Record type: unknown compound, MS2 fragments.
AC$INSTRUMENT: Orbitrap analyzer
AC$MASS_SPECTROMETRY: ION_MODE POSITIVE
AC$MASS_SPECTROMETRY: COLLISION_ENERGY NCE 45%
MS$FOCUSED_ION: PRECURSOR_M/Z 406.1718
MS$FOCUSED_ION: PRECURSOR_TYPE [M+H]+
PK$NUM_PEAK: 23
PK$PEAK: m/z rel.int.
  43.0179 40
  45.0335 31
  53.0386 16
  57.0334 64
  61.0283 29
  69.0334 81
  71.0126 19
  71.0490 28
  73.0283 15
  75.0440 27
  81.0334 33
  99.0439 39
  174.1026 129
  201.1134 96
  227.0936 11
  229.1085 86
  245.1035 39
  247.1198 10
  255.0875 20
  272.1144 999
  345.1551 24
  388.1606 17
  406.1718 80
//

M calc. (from [M+H]+): 406.1718 - 1.0073 = 405.1645 Da
There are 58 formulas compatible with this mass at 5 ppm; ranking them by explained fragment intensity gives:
C18H23N5O6 -0.8 ppm, 100%
C19H24FN5O2S +2.6 ppm, 100%
C10H26F2N9O2PS +2.3 ppm, 99%
C12H24N9O5P +1.8 ppm, 93%
C19H27N5OS2 -2.9 ppm, 91%
Candidate C18H23N5O6 preferred (-0.8 ppm, RDBE 10); candidates such as C19H24FN5O2S achieve the same coverage only with more heteroatom kinds.
Peak-by-peak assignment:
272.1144 C13H14N5O2+, loss of C5H10O4
245.1035 C12H13N4O2+, loss of C6H11NO4
229.1085 C12H13N4O+, loss of C6H11NO5
99.0439 C5H7O2+, loss of C13H17N5O4
69.0334 C4H5O+, loss of C14H19N5O5
57.0334 C3H5O+, loss of C15H19N5O5
43.0179 C2H3O+, loss of C16H21N5O5
Everything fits Roseoflavin, C18H23N5O6, SMILES Cc1cc2nc3c(=O)[nH]c(=O)nc-3n(CC(O)C(O)C(O)CO)c2cc1N(C)C.
Natural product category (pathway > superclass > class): Alkaloids; Pseudoalkaloids; pteridine alkaloids
